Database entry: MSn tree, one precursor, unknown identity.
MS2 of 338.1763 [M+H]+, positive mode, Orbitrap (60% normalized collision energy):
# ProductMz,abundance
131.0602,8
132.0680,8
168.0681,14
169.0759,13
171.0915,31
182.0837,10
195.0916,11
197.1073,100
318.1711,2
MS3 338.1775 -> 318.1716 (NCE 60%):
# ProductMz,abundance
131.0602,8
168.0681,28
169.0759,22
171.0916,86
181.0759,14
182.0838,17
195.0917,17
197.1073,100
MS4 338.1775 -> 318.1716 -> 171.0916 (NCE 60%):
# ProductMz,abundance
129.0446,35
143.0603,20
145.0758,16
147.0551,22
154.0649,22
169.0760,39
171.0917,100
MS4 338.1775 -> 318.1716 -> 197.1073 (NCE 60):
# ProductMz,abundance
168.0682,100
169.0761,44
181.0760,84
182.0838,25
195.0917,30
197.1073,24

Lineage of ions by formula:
C19H21FN5+ -(FH)-> C19H20N5+ -(C8H9N3)-> C11H11N2+
C19H21FN5+ -(FH)-> C19H20N5+ -(C6H7N3)-> C13H13N2+
Question: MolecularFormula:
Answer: C19H20FN5
Question: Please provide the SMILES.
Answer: c1(N2CCC(c3ccc4cccnc4n3)CC2)ncnc(CC)c1F
